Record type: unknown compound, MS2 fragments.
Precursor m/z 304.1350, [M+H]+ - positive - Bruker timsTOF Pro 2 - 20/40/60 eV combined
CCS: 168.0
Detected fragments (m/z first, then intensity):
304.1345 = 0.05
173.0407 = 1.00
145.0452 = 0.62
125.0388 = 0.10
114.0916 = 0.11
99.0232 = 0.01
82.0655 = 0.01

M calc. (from [M+H]+): 304.1350 - 1.0073 = 303.1277 Da
Mass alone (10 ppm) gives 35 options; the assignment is C17H18FNO3, error +2.2 ppm, RDBE 9.
Which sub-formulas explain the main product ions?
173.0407 C11H6FO+, loss of C6H13NO2
145.0452 C10H6F+, loss of C7H13NO3
125.0388 C10H5+, loss of C7H14FNO3
114.0916 C6H12NO+, loss of C11H7FO2
Parts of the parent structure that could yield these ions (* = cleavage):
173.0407 *C(=O)c1ccc(F)c2ccccc12
145.0452 *c1ccc(F)c2ccccc12
125.0388 *c1ccc(*)c2ccccc12
114.0916 *CC1CC(OC)CN1*
Answer: C17H18FNO3, COC1CC(CO)N(C(=O)c2ccc(F)c3ccccc23)C1
